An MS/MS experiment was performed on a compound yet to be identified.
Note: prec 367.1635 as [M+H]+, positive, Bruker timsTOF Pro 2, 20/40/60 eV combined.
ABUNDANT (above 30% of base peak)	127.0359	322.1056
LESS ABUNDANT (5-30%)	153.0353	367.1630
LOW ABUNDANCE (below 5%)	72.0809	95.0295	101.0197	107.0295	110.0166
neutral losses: C2H7N (dimethylamine or ethylamine) to 322.1056
formula: C19H21F3N2O2
smiles: COc1ccc(F)cc1C(=O)N(CCN(C)C)Cc1ccc(F)cc1F
